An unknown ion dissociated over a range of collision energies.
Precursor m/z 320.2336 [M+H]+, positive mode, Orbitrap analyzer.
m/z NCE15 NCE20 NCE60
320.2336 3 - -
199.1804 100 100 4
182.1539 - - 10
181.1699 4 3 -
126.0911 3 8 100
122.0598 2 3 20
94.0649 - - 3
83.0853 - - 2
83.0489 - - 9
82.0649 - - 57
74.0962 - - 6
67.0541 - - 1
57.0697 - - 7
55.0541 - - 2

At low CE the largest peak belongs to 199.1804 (C11H23N2O+); by high CE, 126.0911 (C7H12NO+) is largest.
fragments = 199.1804 C11H23N2O+; 182.1539 C11H20NO+; 126.0911 C7H12NO+; 122.0598 C7H8NO+; 82.0649 C5H8N+
formula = C18H29N3O2
smiles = CCCCNC(=O)CC1CCN(C(=O)c2[nH]c(C)cc2C)CC1
